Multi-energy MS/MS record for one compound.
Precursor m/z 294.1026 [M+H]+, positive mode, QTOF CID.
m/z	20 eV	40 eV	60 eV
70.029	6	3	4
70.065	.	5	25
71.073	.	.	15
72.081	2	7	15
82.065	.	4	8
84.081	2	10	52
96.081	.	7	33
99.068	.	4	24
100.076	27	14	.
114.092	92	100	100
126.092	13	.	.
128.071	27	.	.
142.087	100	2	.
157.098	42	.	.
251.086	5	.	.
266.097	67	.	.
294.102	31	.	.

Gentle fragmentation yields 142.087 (C7H12NO2+) as the main ion, while stronger fragmentation makes 114.092 (C6H12NO+) the main ion.
Write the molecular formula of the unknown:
C12H15N5O2S
Top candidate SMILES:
CC1CN(C(=O)Cn2nnc(-c3cccs3)n2)CCO1
